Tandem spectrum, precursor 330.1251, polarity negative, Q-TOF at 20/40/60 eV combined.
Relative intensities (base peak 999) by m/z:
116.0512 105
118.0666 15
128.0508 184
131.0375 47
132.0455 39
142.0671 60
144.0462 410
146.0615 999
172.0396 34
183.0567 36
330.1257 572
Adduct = [M-H]-
Formula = C20H17N3O2
Groups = amide, lactam, benzene ring, pyridine
Smiles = c1(CNC(=O)C2CC(=O)Nc3ccccc32)ccnc2ccccc12
